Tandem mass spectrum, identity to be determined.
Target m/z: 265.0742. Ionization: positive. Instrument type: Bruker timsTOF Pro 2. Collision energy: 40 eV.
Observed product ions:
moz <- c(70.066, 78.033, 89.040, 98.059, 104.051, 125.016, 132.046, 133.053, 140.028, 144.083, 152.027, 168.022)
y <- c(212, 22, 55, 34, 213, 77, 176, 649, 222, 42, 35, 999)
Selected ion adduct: [M+H]+. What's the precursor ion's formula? C13H14ClN2O2+. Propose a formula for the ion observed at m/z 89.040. C7H5+. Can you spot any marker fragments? 125.016 = chlorobenzyl; 70.066 = pyrrolinium (proline/pyrrolidine immonium). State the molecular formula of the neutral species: C13H13ClN2O2. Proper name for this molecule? 2-(3-chloro-4-methylphenyl)-hexahydro-1H-pyrrolo[1,2-c]imidazole-1,3-dione. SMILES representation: Cc1ccc(N2C(=O)C3CCCN3C2=O)cc1Cl.
